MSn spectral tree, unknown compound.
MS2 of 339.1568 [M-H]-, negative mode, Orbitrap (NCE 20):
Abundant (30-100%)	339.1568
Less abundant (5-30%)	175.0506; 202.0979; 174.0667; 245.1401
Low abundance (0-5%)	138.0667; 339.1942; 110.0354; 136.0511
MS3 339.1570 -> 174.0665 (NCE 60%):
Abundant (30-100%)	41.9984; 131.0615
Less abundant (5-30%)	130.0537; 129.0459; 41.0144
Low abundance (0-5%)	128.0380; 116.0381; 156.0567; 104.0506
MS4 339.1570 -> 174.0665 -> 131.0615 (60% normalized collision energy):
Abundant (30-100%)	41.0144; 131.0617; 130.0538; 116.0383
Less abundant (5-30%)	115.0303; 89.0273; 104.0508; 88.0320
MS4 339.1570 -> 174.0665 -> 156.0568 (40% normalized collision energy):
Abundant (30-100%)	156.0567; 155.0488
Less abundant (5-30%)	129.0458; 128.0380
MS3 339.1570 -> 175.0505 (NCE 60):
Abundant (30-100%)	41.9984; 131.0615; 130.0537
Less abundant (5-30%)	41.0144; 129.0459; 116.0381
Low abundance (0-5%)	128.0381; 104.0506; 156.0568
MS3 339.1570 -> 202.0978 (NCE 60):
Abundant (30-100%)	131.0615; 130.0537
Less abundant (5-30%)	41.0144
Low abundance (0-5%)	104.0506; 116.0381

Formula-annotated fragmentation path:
C17H19N6O2- -(C8H11N3O)-> C9H8N3O- -(CHNO)-> C8H7N2-
C17H19N6O2- -(C8H11N3O)-> C9H8N3O- -(H2O)-> C9H6N3-
C17H19N6O2- -(C6H7N3O)-> C11H12N3O-
1. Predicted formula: C17H20N6O2
2. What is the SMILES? CCN(CCNC(=O)c1ccn[nH]1)C(=O)c1cc(C)cc2cn[nH]c12
